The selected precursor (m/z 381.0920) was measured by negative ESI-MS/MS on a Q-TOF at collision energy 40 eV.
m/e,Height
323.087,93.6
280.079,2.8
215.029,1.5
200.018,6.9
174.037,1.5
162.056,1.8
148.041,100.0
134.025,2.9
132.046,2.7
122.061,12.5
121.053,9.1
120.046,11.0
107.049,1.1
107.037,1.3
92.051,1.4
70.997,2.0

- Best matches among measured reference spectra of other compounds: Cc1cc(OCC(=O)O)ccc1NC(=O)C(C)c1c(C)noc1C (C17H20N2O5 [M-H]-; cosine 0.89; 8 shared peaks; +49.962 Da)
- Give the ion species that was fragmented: [M-H]-
- Neutral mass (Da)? 382.0987
- Anyone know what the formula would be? C20H18N2O4S
- What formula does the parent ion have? C20H17N2O4S-
- Structure, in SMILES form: Cc1cc(OCC(=O)O)ccc1NC(=O)Cc1csc(-c2ccccc2)n1
